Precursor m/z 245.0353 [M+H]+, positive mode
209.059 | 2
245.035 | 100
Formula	C9H10Cl2N4
Smiles	C1(Nc2c(Cl)cc(N)cc2Cl)=NCCN1
Name	apraclonidine
Instrument	Orbitrap ID-X
Collision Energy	NCE 20
